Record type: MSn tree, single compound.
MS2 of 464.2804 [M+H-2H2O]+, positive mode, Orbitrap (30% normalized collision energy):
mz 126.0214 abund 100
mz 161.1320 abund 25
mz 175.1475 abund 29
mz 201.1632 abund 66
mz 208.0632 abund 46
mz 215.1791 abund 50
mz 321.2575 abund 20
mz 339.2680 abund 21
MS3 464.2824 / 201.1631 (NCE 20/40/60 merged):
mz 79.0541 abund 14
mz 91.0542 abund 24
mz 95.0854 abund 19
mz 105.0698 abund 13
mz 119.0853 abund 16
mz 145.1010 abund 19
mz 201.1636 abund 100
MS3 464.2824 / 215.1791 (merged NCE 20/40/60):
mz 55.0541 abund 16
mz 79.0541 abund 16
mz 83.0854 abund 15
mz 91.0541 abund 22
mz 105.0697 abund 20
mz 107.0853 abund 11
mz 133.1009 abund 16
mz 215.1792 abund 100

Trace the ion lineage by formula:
C26H42NO4S+, minus C11H21NO4S gives C15H21+
C26H42NO4S+, minus C10H19NO4S gives C16H23+
FORMULA	C26H45NO6S
SMILES	CC(CCC(=O)NCCS(=O)(=O)O)C1CCC2C3C(O)CC4CC(O)CCC4(C)C3CCC12C
MAIN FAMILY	Hominidae
